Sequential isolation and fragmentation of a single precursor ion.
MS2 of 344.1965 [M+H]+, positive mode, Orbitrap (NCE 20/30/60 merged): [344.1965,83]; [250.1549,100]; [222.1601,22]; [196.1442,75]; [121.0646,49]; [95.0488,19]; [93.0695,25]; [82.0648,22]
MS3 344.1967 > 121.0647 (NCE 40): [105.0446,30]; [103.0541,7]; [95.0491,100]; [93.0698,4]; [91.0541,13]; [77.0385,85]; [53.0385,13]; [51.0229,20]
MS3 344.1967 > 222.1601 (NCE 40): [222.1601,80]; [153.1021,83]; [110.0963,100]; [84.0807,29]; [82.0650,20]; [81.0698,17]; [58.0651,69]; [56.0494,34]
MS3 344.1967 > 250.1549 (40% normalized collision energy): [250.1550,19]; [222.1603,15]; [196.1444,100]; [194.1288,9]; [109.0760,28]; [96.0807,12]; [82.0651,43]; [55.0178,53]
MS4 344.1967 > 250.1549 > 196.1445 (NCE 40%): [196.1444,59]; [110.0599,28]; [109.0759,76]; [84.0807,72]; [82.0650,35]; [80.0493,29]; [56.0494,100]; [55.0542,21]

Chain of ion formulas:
C19H26N3O3+ -(C11H17N3O2)-> C8H9O+
C19H26N3O3+ -(C7H6O2)-> C12H20N3O+
C19H26N3O3+ -(C6H6O)-> C13H20N3O2+ -(C3H2O)-> C10H18N3O+
1. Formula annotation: C19H25N3O3
2. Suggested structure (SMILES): O(c1ccccc1)C(C)C(=O)N1CCC(c2nnc(C(C)C)o2)CC1
